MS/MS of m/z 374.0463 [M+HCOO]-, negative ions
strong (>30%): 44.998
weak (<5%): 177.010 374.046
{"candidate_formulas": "C8H8F5N7S (-0.3 ppm), C14H16ClNO4S (-2.3 ppm), C13H5F2N7O2 (+2.5 ppm); 44 CHNOPSFCl formulas within 5 ppm", "formula": "C14H16ClNO4S", "smiles": "O=S(=O)(c1ccc(Cl)c2ccccc12)N(CCO)CCO", "instrument": "Orbitrap ID-X", "collision_energy": "15% (normalized)"}
